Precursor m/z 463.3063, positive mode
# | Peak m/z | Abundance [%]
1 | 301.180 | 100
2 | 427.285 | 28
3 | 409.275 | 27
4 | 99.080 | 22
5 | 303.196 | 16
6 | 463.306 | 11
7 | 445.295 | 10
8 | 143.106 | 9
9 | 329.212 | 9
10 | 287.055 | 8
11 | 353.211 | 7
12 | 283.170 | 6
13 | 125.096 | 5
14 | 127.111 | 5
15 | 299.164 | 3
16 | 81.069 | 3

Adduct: [M+H-H2O]+
Formula: C27H44O7
Fragments: 427.285 C27H39O4+; 409.275 C27H37O3+; 303.196 C19H27O3+; 301.180 C19H25O3+; 99.080 C6H11O+
Class: Bile acids, alcohols and derivatives
Np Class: Terpenoids > Steroids
Groups: ketone, alcohol, steroid-type tetracycle
Smiles: OC12CCC(C(C)(O)C(O)CCC(C)(C)O)C1(C)CCC1C2=CC(=O)C2CC(O)C(O)CC21C
Name: 20-HYDROXYECDYSONE
Instrument: Orbitrap ID-X
Collision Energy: NCE 20%
